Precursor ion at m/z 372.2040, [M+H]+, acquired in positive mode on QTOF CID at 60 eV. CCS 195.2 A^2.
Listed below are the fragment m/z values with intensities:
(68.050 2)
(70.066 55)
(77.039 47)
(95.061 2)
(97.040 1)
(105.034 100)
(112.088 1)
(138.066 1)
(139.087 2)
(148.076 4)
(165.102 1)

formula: C19H25N5O3
smiles: CC(C)c1nc(C2CCCN2C(=O)NCCNC(=O)c2ccccc2)no1
